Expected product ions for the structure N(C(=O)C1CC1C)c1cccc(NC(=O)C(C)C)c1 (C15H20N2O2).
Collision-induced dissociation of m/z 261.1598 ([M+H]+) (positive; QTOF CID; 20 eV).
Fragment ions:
big peaks [30-100%]: 261.1605 [C15H21N2O2+]	179.1187 [C10H15N2O+]	191.1184 [C11H15N2O+]. mid-size peaks [5-30%]: 243.1504 [C15H19N2O+]	205.0981 [C11H13N2O2+]	109.0764 [C6H9N2+]	135.0560 [C7H7N2O+]. small peaks [0-5%]: 83.0497 [C5H7O+]	162.0917 [C10H12NO+]	201.1026 [C12H13N2O+].
